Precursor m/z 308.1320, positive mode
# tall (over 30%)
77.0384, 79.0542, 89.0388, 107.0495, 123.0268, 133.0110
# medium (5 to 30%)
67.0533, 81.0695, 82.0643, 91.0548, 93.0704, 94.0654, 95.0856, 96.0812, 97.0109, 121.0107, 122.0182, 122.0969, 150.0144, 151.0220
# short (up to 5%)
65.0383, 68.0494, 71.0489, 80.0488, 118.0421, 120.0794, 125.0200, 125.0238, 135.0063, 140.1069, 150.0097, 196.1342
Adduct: [M+H]+
Neutral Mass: 307.1242
Candidate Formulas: C10H20F3NO6 (+1.5 ppm), C16H21NO3S (+1.7 ppm), C12H21NO8 (-6.5 ppm), C15H24Cl2FN (-7.4 ppm), C8H18ClN9O2 (-8.1 ppm); 31 CHNOPSFCl formulas within 10 ppm
Formula: C16H21NO3S
Rdbe: 7
Name: rac-3-{1-[(1R,2R)-2-(thiophen-3-yl)cyclopropanecarbonyl]piperidin-4-yl}propanoic acid
Smiles: O=C(O)CCC1CCN(C(=O)C2CC2c2ccsc2)CC1
Instrument: Bruker timsTOF Pro 2
Collision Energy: 60 eV
Ccs: 175.9
